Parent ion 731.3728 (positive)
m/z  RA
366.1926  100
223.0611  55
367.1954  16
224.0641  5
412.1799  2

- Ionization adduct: [2M+H]+
- Neutral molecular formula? C19H27NO6
- Enter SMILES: CCOc1cc(C(=O)N2CCOCC2CC(C)C)ccc1OCC(=O)O
- MS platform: Bruker timsTOF Pro 2
- Energy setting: 20/40/60 eV combined
- Collision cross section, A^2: 262.3
